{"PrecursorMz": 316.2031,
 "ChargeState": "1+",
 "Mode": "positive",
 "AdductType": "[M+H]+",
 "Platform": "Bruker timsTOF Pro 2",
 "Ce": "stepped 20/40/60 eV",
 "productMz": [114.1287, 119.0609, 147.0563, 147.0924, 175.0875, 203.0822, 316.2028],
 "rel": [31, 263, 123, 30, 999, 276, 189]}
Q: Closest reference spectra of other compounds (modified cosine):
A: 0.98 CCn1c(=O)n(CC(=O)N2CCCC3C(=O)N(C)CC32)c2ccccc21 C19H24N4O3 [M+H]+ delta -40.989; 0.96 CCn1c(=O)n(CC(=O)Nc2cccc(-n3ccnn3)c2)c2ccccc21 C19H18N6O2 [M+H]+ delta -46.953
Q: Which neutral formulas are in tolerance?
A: C13H28F3N3S (+0.7 ppm), C18H25N3O2 (+3.6 ppm), C13H26ClN7 (+6.4 ppm); 19 CHNOPSFCl formulas within 10 ppm
Q: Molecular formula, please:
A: C18H25N3O2
Q: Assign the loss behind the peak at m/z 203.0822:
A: C7H15N
Q: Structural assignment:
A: CCn1c(=O)n(CC(=O)N2CCCC2C(C)C)c2ccccc21
Q: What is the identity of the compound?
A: 1-ethyl-3-{2-oxo-2-[2-(propan-2-yl)pyrrolidin-1-yl]ethyl}-2,3-dihydro-1H-1,3-benzodiazol-2-one
